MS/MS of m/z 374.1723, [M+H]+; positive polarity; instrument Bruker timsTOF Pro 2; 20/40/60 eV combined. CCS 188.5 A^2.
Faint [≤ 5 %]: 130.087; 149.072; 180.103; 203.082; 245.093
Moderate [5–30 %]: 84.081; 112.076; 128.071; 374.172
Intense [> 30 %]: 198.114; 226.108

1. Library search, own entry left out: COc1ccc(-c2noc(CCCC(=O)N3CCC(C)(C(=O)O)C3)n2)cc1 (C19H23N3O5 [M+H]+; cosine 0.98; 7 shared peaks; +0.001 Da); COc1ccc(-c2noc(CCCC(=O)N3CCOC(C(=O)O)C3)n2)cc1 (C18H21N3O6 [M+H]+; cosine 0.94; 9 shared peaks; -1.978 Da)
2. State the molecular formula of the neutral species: C19H23N3O5
3. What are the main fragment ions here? 245.093 C13H13N2O3+; 198.114 C10H16NO3+; 130.087 C6H12NO2+; 128.071 C6H10NO2+; 112.076 C6H10NO+; 84.081 C5H10N+
4. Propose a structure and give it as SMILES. COc1ccc(-c2noc(CCCC(=O)N3CCCC(C(=O)O)C3)n2)cc1
5. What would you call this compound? 1-{4-[3-(4-methoxyphenyl)-1,2,4-oxadiazol-5-yl]butanoyl}piperidine-3-carboxylic acid
